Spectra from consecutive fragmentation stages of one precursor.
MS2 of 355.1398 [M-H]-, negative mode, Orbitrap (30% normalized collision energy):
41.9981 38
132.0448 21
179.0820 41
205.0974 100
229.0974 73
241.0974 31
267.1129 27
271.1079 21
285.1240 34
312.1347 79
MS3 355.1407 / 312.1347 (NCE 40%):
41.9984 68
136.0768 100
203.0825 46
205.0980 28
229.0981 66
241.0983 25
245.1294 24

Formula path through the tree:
C18H19N4O4-, minus CHNO gives C17H18N3O3-
1. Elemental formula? C18H20N4O4
2. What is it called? 5-{2-[2-hydroxy-6-(propan-2-yl)pyridine-4-carbonyl]-2-azabicyclo[2.1.1]hexan-5-yl}-1,3-oxazole-4-carboxamide
3. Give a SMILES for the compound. CC(C)c1cc(C(=O)N2CC3CC2C3c2ocnc2C(N)=O)cc(=O)[nH]1
